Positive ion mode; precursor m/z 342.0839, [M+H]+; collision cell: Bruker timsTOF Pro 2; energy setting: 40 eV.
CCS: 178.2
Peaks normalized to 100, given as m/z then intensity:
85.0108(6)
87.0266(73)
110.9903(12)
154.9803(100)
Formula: C15H19NO4S2
Enter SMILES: O=C(O)c1ccc(C(=O)N(CC2CCCO2)C2CCSC2)s1
Substance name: 5-{[(oxolan-2-yl)methyl](thiolan-3-yl)carbamoyl}thiophene-2-carboxylic acid
